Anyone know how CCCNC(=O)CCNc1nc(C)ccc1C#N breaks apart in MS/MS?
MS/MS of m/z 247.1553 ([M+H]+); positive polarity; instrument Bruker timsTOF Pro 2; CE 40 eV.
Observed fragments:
# above 30% of base peak
146.072 / 134.072
# 5-30%
114.092 / 119.061 / 117.045 / 92.050 / 72.045 / 90.034
